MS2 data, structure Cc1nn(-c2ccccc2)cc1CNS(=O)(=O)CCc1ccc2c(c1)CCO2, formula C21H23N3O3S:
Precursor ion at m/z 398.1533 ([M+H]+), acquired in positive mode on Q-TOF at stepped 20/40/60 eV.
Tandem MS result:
Mass  int  Ion
118.0658  57
130.0656  88
147.0809  202  C10H11O+
159.0922  548  C10H11N2+
169.0764  79  C11H9N2+
171.0921  858  C11H11N2+
186.1030  161  C11H12N3+
398.1537  1000  C21H24N3O3S+
